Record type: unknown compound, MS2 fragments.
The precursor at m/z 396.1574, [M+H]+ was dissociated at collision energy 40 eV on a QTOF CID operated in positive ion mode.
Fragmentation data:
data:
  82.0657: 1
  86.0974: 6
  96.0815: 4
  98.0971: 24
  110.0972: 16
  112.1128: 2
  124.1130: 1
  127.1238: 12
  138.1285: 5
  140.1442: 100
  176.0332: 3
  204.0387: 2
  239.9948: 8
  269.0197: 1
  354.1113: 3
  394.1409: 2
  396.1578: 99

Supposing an [M+H]+ ion, M works out to 396.1574 - 1.0073 = 395.1501 Da.
Elemental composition C16H24F3N3O3S (+2.7 ppm, RDBE 5), picked from 119 formulas within 10 ppm.
Proposed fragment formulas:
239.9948 C7H5F3NO3S+, loss of C9H20N2
140.1442 C9H18N+, loss of C7H7F3N2O3S
138.1285 C9H16N+, loss of C7H9F3N2O3S
127.1238 C7H15N2+, loss of C9H10F3NO3S
110.0972 C7H12N+, loss of C9H13F3N2O3S
98.0971 C6H12N+, loss of C10H13F3N2O3S
86.0974 C5H12N+, loss of C11H13F3N2O3S
For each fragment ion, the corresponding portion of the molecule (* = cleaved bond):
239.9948 *S(=O)(=O)c1ccc(OCC(F)(F)F)nc1
140.1442 *CC1CCN(CCC)CC1
138.1285 *CC1CCN(CCC)CC1
127.1238 *CN1CCC(CN*)CC1
The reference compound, FC(F)(F)COc1ccc(S(=O)(=O)NCC2CCN(CCC)CC2)cn1, has the formula C16H24F3N3O3S.
